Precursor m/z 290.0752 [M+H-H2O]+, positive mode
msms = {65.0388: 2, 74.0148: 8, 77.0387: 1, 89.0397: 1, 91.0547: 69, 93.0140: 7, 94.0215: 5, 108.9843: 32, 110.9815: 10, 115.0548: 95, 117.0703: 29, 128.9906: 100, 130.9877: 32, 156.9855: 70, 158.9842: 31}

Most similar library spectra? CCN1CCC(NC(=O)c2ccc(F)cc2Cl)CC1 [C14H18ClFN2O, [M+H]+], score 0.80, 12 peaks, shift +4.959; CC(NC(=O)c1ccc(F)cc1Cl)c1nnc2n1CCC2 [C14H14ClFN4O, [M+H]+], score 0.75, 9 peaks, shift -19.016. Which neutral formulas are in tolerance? C16H15ClFNO2 (+3.1 ppm), C10H17ClF3NO4 (-4.3 ppm), C9H17F4N3S2 (-4.9 ppm), C19H14ClNO (+6.8 ppm), C10H15F5NO2P (+7.9 ppm); 53 CHNOPSFCl formulas within 10 ppm. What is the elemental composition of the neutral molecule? C16H15ClFNO2. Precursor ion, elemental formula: C16H14ClFNO+. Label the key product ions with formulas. 156.9855 C7H3ClFO+; 128.9906 C6H3ClF+; 117.0703 C9H9+; 115.0548 C9H7+; 108.9843 C6H2Cl+; 93.0140 C6H2F+; 91.0547 C7H7+; 74.0148 C6H2+. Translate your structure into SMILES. OC(CNC(=O)c1c(F)cccc1Cl)Cc1ccccc1. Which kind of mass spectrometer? Bruker timsTOF Pro 2. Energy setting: 60 eV. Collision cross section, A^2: 157.6.
